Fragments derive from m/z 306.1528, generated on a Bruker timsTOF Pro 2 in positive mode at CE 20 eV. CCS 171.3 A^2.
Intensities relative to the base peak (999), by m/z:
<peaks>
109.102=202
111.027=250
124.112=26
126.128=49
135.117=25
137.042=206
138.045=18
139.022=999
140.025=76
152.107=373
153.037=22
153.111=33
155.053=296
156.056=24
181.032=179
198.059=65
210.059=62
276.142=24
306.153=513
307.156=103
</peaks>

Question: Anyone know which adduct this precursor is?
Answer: [M+H]+
Question: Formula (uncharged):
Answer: C17H23NO2S
Question: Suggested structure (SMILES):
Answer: O=C(CC1OCCc2ccsc21)NCC1CCCC2CC12
Question: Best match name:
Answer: N-({bicyclo[4.1.0]heptan-2-yl}methyl)-2-{4H,5H,7H-thieno[2,3-c]pyran-7-yl}acetamide
